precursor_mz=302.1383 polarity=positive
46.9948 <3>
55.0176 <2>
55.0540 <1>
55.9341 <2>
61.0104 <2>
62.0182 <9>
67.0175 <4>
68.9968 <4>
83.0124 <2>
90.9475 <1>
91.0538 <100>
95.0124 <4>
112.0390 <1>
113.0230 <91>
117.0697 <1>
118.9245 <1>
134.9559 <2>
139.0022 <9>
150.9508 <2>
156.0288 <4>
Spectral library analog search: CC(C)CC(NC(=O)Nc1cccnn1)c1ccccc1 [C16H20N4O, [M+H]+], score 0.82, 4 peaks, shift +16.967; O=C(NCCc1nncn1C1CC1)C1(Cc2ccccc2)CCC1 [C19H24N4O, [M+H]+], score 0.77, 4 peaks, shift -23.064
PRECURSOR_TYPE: [M+H]+
Formulas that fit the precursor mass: C17H19NO4 (-1.3 ppm), C8H21FN5O4P (-1.6 ppm), C10H16FN7O3 (+3.8 ppm), C8H18F3N7S (+4.6 ppm); 16 CHNOPSFCl formulas within 5 ppm
Assigned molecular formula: C17H19NO4
What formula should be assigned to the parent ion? C17H20NO4+
Note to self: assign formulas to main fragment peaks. 139.0022 C6H3O4+, 113.0230 C5H5O3+, 95.0124 C5H3O2+, 91.0538 C7H7+, 67.0175 C4H3O+
Telltale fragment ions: 91.0538 = benzyl/tropylium
Suggested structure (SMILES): CCOc1coc(C(=O)NCCCc2ccccc2)cc1=O
Which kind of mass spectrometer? Orbitrap ID-X
Collision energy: NCE 60%
